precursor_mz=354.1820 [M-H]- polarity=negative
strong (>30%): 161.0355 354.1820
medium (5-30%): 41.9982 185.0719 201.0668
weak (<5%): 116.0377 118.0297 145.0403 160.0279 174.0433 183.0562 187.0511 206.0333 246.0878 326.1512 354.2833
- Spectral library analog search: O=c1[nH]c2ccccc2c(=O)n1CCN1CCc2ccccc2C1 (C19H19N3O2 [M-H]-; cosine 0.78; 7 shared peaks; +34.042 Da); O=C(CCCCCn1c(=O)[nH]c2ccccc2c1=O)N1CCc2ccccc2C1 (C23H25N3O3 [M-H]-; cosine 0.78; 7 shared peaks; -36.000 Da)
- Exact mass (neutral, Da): 355.1896
- Elemental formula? C20H25N3O3
- Note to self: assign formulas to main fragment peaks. 201.0668 C11H9N2O2-; 185.0719 C11H9N2O-; 161.0355 C8H5N2O2-
- Moieties: amide; benzene ring; pyrimidine
- Proposed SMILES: O=C(CCCn1c(=O)[nH]c2ccccc2c1=O)NCCC1=CCCCC1
- Instrument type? Orbitrap ID-X
- Collision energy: stepped or merged NCE 20/60
